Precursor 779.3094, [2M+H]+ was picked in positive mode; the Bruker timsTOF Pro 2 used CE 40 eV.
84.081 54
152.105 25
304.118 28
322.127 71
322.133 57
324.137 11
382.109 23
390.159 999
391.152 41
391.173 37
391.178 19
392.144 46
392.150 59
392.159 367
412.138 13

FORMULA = C20H24ClN3O3
DIAGNOSTIC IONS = 84.081 = tetrahydropyridinium (piperidine type)
RDBE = 10
SMILES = O=C(NC1CCN(C(=O)C2CC2)CC1)C1CC(=O)N(c2cccc(Cl)c2)C1
